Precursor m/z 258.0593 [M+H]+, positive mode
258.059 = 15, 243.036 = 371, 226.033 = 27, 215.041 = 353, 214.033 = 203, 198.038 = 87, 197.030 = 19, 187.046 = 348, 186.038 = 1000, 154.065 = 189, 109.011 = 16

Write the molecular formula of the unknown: C14H11NO2S. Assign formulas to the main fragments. 243.036 C13H9NO2S+; 215.041 C12H9NOS+; 214.033 C12H8NOS+; 198.038 C12H8NS+. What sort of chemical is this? Benzenoids > Phenols > Methoxyphenols. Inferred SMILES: COc1cc(-c2nc3ccccc3s2)ccc1O. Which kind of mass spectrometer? Orbitrap ID-X. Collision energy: 60% (normalized).
